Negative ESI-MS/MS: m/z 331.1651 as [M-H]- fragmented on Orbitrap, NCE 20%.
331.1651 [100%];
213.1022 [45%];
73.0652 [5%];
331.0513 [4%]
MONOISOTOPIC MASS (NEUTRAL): 332.1736
Candidate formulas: C11H21FN8O3 (+0.9 ppm), C8H26Cl2N10 (+1.4 ppm), C16H23F3N2O2 (+3.7 ppm), C18H24N2O4 (-3.7 ppm); 18 CHNOPSFCl formulas within 5 ppm
What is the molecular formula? C18H24N2O4
Fragment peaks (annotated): 73.0652 C4H9O-
2D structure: O=C(O)C1C2CC(CN2C(=O)OC(C)(C)C)N1Cc1ccccc1
